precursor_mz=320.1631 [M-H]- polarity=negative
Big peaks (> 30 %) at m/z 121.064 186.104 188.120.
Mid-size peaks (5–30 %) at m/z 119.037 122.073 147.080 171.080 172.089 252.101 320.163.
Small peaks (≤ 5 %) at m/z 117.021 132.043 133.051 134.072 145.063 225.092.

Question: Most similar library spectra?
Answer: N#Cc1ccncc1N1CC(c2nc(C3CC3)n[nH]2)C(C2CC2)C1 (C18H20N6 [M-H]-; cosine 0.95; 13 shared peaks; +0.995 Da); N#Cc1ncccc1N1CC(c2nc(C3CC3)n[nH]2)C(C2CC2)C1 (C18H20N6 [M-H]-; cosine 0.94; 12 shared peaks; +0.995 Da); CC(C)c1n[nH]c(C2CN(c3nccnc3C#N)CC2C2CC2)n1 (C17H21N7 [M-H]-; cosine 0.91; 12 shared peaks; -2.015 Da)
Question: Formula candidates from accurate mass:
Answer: C17H19N7 (+0.6 ppm), C16H23N3O4 (+4.7 ppm), C21H23NO2 (-7.8 ppm), C11H23F4N3O3 (+8.8 ppm); 26 CHNOPSFCl formulas within 10 ppm
Question: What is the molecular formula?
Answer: C17H19N7
Question: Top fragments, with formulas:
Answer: 188.120 C11H14N3-, 186.104 C11H12N3-, 172.089 C10H10N3-, 171.080 C10H9N3-, 147.080 C8H9N3-, 122.073 C6H8N3-, 121.064 C6H7N3-, 119.037 C5H3N4-
Question: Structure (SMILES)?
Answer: N#Cc1nccnc1N1CC(c2nc(C3CC3)n[nH]2)C(C2CC2)C1
Question: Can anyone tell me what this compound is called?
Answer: 3-[(3R,4R)-3-cyclopropyl-4-(3-cyclopropyl-1H-1,2,4-triazol-5-yl)pyrrolidin-1-yl]pyrazine-2-carbonitrile
Question: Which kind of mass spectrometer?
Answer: Bruker timsTOF Pro 2
Question: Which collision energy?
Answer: 40 eV
Question: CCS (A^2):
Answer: 184.4
